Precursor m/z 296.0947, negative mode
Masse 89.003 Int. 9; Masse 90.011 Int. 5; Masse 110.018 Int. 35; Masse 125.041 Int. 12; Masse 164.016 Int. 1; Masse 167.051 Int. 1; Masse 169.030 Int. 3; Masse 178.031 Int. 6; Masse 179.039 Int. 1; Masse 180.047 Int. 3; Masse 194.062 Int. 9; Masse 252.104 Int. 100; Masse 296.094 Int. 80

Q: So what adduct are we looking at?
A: [M-H]-
Q: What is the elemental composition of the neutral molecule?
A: C14H16FNO5
Q: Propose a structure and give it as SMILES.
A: COc1cc(C(=O)N2CCOCC2CC(=O)O)ccc1F
Q: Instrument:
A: Bruker timsTOF Pro 2
Q: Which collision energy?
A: stepped 20/40/60 eV
Q: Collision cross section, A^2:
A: 165.0
